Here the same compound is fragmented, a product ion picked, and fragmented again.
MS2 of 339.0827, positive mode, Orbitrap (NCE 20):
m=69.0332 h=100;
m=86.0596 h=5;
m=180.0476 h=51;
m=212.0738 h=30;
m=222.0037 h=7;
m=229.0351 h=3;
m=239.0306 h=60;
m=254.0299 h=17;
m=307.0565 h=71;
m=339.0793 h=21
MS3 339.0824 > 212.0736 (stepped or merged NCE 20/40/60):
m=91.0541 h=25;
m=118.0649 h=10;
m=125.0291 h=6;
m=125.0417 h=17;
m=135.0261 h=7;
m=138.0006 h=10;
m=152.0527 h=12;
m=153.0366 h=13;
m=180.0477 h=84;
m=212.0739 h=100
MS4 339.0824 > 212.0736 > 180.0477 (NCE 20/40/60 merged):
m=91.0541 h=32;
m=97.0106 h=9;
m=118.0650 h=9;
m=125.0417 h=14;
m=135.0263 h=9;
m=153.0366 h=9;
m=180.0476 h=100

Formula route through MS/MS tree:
C15H19N2O3S2+ -(C5H5NOS)-> C10H14NO2S+ -(CH4O)-> C9H10NOS+
Q: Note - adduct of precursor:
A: [M+H]+
Q: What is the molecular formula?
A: C15H18N2O3S2
Q: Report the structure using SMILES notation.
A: COC(=O)c1c(NC(=S)NC(=O)C2CC2)sc2c1CCCC2
